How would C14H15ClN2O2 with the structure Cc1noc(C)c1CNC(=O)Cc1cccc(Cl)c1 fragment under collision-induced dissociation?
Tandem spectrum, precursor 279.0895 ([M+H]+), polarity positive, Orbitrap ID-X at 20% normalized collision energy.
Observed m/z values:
peak         Peak m/z     abundance    Ion
1            68.0491      13           C4H6N+
2            82.0647      2            C5H8N+
3            86.0596      4
4            98.0596      100          C5H8NO+
5            110.0596     97           C6H8NO+
6            125.0151     2            C7H6Cl+
7            170.0364     8            C8H9ClNO+
8            250.0629     5
9            279.0898     59           C14H16ClN2O2+
